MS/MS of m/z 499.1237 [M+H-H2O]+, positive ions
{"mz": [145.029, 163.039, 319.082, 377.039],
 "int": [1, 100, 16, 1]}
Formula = C25H24O12
Np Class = Shikimates and Phenylpropanoids / Phenylpropanoids (C6-C3) / Cinnamic acids and derivatives
Name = Dicaffeoylquinic acid
Smiles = O(C(=O)C=Cc1ccc(O)c(O)c1)C1CC(O)(C(=O)O)CC(OC(=O)C=Cc2ccc(O)c(O)c2)C1O
Main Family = Asteraceae
Instrument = Orbitrap ID-X
Collision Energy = NCE 30
